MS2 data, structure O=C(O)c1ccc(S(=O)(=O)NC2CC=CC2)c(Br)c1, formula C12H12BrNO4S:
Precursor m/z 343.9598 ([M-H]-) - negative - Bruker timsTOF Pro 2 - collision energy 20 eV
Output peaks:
343.9588:0.11 C12H11BrNO4S-;299.9697:1.00 C11H11BrNO2S-;233.9229:0.25 C6H5BrNO2S-;218.9112:0.06 C6H4BrO2S-
Ion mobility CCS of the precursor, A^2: 168.1
